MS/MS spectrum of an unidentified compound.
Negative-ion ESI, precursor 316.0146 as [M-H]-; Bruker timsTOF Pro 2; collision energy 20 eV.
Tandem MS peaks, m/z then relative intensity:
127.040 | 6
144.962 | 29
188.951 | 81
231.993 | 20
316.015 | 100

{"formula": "C13H13Cl2NO4", "smiles": "O=C(O)CC1CN(C(=O)c2cccc(Cl)c2Cl)CCO1", "name": "2-[4-(2,3-dichlorobenzoyl)morpholin-2-yl]acetic acid"}
